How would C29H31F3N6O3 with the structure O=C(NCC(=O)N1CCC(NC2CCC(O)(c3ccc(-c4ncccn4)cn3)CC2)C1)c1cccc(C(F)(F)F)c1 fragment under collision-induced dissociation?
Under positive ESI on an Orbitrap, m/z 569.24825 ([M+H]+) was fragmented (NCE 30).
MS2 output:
| m/z | rel. int. | ion |
|---|---|---|
| 87.09164 | 2 | C4H11N2+ |
| 125.10735 | 31 | C7H13N2+ |
| 184.08727 | 3 | C11H10N3+ |
| 198.10275 | 69 | C12H12N3+ |
| 208.08736 | 9 | C13H10N3+ |
| 210.10290 | 100 | C13H12N3+ |
| 236.11867 | 60 | C15H14N3+ |
| 238.13438 | 3 | C15H16N3+ |
| 254.12926 | 12 | C15H16N3O+ |
| 322.20322 | 4 |  |
| 354.14291 | 19 | C17H19F3N3O2+ |
| 551.23773 | 6 | C29H30F3N6O2+ |
